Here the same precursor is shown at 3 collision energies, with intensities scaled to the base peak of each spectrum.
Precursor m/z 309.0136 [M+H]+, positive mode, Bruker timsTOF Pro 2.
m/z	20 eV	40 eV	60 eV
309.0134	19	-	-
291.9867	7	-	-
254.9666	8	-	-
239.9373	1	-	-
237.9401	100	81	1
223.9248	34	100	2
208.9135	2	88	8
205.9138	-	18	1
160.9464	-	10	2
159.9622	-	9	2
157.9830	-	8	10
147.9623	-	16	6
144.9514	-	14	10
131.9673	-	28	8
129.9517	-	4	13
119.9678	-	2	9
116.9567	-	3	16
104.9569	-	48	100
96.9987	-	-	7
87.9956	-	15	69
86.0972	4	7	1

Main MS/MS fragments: 237.9401 C6H5ClNO3S2+; 223.9248 C5H3ClNO3S2+; 208.9135 C5H2ClO3S2+; 205.9138 C5HClNO2S2+; 157.9830 C6H5ClNS+; 144.9514 C5H2ClOS+; 116.9567 C4H2ClS+. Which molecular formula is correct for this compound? C10H13ClN2O3S2. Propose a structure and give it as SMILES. CN(CC1CC1)C(=O)c1cc(Cl)sc1S(N)(=O)=O.
